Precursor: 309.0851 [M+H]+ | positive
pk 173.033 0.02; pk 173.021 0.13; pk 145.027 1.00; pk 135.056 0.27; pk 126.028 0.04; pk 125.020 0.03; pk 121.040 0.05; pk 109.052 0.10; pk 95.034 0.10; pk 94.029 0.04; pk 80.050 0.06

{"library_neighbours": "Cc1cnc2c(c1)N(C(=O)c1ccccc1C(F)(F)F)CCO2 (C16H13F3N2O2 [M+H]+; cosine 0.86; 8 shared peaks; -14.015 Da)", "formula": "C15H11F3N2O2", "fragments": "173.021 C8H4F3O+; 145.027 C7H4F3+; 121.040 C6H5N2O+; 109.052 C6H7NO+; 80.050 C5H6N+", "groups": "amide, benzene ring, pyridine, trifluoromethyl", "smiles": "C(=O)(c1ccc(C(F)(F)F)cc1)N1CCOc2ccncc21", "instrument": "Bruker timsTOF Pro 2", "collision_energy": "60 eV", "ccs": "168.8"}
